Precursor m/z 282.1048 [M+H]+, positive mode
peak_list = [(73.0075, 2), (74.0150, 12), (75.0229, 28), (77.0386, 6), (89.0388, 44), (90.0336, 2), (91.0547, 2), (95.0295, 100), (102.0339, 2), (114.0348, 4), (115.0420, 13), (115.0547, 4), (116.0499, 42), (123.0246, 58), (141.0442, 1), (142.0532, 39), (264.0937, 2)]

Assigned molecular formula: C16H12FN3O
Annotate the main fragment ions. 123.0246 C7H4FO+; 95.0295 C6H4F+; 89.0388 C7H5+
Structure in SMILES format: O=C(Nc1ccn(-c2ccccc2)n1)c1ccccc1F
Instrument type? Bruker timsTOF Pro 2
CE: 60 eV
CCS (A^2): 162.8
